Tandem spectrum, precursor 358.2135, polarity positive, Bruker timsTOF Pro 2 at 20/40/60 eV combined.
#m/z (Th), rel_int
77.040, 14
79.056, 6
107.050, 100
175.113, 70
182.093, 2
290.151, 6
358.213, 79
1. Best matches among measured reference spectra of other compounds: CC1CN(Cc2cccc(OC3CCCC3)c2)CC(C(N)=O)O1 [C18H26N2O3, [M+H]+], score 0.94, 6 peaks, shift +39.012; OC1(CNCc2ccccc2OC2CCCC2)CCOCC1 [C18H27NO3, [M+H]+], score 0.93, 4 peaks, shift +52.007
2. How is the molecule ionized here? [M+H]+
3. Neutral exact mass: 357.2052
4. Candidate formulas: C20H27N3O3 (+2.7 ppm), C20H27F4N (-4.9 ppm), C15H27F4N3O2 (+6.4 ppm); 41 CHNOPSFCl formulas within 10 ppm
5. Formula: C20H27N3O3
6. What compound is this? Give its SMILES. Cc1nnc(C2CN(Cc3cccc(OC4CCCC4)c3)CC(C)O2)o1
